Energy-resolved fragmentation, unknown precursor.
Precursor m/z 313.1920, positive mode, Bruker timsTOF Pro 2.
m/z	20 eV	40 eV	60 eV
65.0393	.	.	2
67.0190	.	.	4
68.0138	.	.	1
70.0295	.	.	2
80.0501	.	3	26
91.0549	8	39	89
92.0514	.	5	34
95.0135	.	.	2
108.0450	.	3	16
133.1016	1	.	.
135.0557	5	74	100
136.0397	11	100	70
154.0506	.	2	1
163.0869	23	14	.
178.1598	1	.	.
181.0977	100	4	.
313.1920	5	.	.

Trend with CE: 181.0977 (C9H13N2O2+) dominant early, 135.0557 (C7H7N2O+) dominant late.
Question: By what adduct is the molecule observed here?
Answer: [M+H]+
Question: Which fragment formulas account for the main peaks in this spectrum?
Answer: 181.0977 C9H13N2O2+; 163.0869 C9H11N2O+; 136.0397 C7H6NO2+; 135.0557 C7H7N2O+; 108.0450 C6H6NO+; 92.0514 C6H6N+; 91.0549 C7H7+; 80.0501 C5H6N+
Question: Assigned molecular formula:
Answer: C19H24N2O2
Question: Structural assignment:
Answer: CCC(Cc1ccccc1)N(CC)C(=O)c1c[nH]c(C)cc1=O
